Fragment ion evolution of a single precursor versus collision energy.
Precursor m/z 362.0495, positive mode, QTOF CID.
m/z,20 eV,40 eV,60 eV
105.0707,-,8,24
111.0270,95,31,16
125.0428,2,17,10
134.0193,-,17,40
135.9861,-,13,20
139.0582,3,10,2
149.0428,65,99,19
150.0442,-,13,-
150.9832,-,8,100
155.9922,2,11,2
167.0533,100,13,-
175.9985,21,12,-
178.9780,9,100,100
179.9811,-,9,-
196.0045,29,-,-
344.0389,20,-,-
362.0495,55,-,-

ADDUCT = [M+H]+
FRAGMENTS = 344.0389 C15H13F3NOS2+; 196.0045 C6H5F3NOS+; 178.9780 C6H2F3OS+; 150.9832 C5H2F3S+
FORMULA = C15H14F3NO2S2
SMILES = CC1(CNC(=O)c2ccsc2C(F)(F)F)OCCc2sccc21
